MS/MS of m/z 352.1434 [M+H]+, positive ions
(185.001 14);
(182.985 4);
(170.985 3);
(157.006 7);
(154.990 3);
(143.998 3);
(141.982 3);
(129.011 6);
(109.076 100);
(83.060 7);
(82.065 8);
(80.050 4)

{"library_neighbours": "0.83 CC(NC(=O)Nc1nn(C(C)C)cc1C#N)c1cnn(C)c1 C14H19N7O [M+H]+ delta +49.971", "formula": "C17H22ClN3O3", "precursor_ion": "C17H23ClN3O3+", "fragments": "185.001 C8H6ClO3+; 157.006 C7H6ClO2+; 129.011 C6H6ClO+; 109.076 C6H9N2+; 83.060 C4H7N2+", "smiles": "CCCOc1c(Cl)cc(C(=O)NC(C)c2cnn(C)c2)cc1OC", "instrument": "Bruker timsTOF Pro 2", "collision_energy": "60 eV", "ccs": "198.4"}
